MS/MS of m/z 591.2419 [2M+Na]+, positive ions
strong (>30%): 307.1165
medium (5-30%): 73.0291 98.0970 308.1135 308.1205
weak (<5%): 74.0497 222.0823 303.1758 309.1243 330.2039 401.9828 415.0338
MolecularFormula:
C15H16N4O2
Proposed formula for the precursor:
C30H32N8NaO4+
Interpreted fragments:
307.1165 C15H16N4NaO2+; 98.0970 C6H12N+; 73.0291 C3H5O2+
Deduced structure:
C1(C(=O)N2CCC(c3nnc[nH]3)C2)Cc2ccccc2O1
MS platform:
Bruker timsTOF Pro 2
CE:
stepped 20/40/60 eV
Collision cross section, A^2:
237.3
